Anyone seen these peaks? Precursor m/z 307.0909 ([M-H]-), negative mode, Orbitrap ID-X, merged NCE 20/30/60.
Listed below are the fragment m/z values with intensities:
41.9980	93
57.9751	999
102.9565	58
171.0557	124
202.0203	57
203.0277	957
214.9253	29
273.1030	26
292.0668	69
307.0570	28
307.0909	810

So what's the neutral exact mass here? 308.0983
Which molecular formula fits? C18H16N2OS
Characteristic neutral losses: CH3 (a methyl radical) to 292.0668
2D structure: CC(Sc1nc(=O)cc(-c2ccccc2)[nH]1)c1ccccc1
